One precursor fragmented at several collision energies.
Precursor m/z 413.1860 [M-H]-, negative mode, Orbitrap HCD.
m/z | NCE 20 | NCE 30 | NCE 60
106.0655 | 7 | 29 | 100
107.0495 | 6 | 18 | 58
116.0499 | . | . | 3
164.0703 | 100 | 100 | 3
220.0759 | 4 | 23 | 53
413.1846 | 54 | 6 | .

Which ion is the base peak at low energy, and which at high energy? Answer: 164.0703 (C9H10NO2-) and 106.0655 (C7H8N-), respectively.
Q: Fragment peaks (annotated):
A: 220.0759 C15H10NO-; 164.0703 C9H10NO2-; 107.0495 C7H7O-; 106.0655 C7H8N-
Q: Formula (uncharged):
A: C26H26N2O3
Q: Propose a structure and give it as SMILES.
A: COc1ccc(C(CNC(=O)COc2ccccc2C)c2c[nH]c3ccccc23)cc1
Q: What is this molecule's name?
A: N-[2-(1H-indol-3-yl)-2-(4-methoxyphenyl)ethyl]-2-(2-methylphenoxy)acetamide
